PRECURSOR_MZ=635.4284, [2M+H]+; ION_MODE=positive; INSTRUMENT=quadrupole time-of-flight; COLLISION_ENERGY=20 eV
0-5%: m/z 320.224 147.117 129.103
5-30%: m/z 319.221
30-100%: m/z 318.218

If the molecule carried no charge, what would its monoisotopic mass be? 317.2103. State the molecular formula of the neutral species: C18H27N3O2. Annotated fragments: 318.218 C18H28N3O2+. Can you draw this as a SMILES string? CC(C)Cc1ccccc1CNC(=O)NC1CCC(=O)N(C)C1. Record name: 1-(1-methyl-6-oxopiperidin-3-yl)-3-{[2-(2-methylpropyl)phenyl]methyl}urea.
